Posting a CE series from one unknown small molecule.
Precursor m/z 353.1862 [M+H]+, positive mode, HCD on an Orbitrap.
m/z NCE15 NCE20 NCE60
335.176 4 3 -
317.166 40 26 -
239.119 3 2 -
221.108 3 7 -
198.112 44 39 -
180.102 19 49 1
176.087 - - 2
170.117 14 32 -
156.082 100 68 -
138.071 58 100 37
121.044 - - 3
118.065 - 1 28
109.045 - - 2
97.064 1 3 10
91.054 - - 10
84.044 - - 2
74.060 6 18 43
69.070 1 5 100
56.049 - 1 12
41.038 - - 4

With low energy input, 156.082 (C8H11FNO+) is the prominent product ion; with high energy input, 69.070 (C5H9+) is.
1. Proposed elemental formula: C18H25FN2O4
2. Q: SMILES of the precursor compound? CC(O)C(NC(=O)C1CCCC1)C(=O)NCC(O)c1ccccc1F
